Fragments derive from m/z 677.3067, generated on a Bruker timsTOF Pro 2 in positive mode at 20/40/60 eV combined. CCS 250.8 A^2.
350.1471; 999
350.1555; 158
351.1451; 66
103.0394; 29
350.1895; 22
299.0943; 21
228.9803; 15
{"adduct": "[2M+Na]+", "formula": "C18H21N3O3", "smiles": "CCn1nccc1C(=O)N1CCC(c2ccccc2C(=O)O)CC1"}
